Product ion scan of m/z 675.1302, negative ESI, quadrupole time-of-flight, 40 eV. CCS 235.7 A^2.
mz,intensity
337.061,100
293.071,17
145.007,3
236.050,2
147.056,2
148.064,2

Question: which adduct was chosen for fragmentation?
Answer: [2M-H]-
Question: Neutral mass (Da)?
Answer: 338.0685
Question: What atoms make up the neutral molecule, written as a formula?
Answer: C13H14N4O5S
Question: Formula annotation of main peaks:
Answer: 293.071 C12H13N4O3S-
Question: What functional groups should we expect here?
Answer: carboxylic acid, amide, aniline nitrogen, sulfonamide, benzene ring, imidazole
Question: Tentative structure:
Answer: Cn1cnc(S(=O)(=O)Nc2ccc(C(=O)NCC(=O)O)cc2)c1
